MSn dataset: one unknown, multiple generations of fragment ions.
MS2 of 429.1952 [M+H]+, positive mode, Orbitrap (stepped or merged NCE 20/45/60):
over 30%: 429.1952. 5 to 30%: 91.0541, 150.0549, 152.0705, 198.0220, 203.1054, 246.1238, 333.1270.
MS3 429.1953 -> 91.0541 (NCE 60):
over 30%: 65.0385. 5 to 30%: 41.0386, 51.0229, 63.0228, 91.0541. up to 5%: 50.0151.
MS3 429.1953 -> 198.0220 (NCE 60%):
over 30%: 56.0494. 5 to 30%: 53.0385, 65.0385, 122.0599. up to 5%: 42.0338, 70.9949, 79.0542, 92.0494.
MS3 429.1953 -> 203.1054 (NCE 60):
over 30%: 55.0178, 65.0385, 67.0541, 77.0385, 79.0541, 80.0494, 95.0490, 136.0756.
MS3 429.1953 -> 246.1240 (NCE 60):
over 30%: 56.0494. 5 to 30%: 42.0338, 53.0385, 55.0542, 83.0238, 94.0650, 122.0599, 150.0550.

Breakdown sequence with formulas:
C22H29N4O3S+ -(C15H22N4O3S)-> C7H7+
C22H29N4O3S+ -(C11H16NO2S)-> C11H13N3O+
Formula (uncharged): C22H28N4O3S
What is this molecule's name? N-benzyl-5-(5-cyclobutyl-1,3,4-oxadiazol-2-yl)-N-ethyl-1,2,4-trimethyl-1H-pyrrole-3-sulfonamide
Assigned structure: n1nc(-c2c(C)c(S(=O)(=O)N(CC)Cc3ccccc3)c(C)n2C)oc1C1CCC1
